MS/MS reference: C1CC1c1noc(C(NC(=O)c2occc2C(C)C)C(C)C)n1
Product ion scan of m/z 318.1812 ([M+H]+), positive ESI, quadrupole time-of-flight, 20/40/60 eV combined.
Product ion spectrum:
**Small peaks (<5%)** 165.1030,107.0494,95.0494,81.0339
**Mid-size peaks (5-30%)** 318.1815,119.0497,109.0653,109.0289,91.0545,81.0701,79.0544,77.0388
**Big peaks (>30%)** 208.1340,137.0604
Collision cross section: 177.6
